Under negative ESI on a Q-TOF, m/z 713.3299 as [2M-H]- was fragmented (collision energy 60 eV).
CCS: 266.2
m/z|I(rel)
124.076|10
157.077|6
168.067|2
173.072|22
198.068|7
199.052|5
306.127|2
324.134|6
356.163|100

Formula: C19H23N3O4
Smiles: C1CC(C(=O)O)CCC1NC(=O)c1cn(C)nc1-c1ccccc1OC
Name: 4-[3-(2-methoxyphenyl)-1-methyl-1H-pyrazole-4-amido]cyclohexane-1-carboxylic acid
